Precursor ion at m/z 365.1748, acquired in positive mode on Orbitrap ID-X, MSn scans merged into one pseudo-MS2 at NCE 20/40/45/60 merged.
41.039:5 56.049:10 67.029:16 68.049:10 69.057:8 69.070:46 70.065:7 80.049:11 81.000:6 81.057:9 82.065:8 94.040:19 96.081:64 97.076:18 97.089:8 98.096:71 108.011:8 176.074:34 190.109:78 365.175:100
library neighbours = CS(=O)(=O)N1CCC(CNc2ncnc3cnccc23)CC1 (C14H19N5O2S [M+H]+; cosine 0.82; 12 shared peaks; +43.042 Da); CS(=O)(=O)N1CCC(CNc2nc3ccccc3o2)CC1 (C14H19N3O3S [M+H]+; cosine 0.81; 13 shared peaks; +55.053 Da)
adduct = [M+H]+
neutral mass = 364.1681
formula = C16H24N6O2S
smiles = Cc1cc(C)n(-c2ccnc(NC3CCN(S(C)(=O)=O)CC3C)n2)n1
